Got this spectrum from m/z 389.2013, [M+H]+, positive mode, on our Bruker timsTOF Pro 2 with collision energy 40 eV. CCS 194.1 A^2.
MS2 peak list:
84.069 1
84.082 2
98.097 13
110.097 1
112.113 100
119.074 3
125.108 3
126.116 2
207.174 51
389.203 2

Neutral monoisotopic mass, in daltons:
388.1933
Precursor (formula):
C20H29N4O2S+
Exercise: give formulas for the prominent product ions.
112.113 C7H14N+, 98.097 C6H12N+
Assign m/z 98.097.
C6H12N+
What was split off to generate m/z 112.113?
C13H15N3O2S
Which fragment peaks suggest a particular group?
84.082 = tetrahydropyridinium (piperidine type)
Assigned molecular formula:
C20H28N4O2S
Hydrogen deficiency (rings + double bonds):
9
Groups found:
tertiary amine, aniline nitrogen, sulfonamide, benzene ring, piperidine, pyrazole
Translate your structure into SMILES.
Cc1nn(CCN2CCCCC2)c(C)c1S(=O)(=O)N1CCc2ccccc21
